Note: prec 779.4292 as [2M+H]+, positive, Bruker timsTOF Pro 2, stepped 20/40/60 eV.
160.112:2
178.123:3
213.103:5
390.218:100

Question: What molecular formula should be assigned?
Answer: C24H27N3O2
Question: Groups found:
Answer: amide, alcohol, benzene ring, pyrrolidine, pyrazole
Question: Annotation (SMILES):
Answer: Cc1cc(C)n(-c2ccc(CC(=O)N3CCC(CO)(c4ccccc4)C3)cc2)n1
